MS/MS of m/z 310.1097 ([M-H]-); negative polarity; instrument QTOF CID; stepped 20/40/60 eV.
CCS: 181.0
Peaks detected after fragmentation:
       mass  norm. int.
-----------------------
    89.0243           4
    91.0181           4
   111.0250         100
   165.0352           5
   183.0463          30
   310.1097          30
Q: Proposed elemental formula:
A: C15H18FNO5
Q: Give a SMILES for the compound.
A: OC(=O)CC1CN(C(=O)C(C)Oc2cccc(F)c2)CCO1
Q: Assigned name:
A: 2-{4-[2-(3-fluorophenoxy)propanoyl]morpholin-2-yl}acetic acid
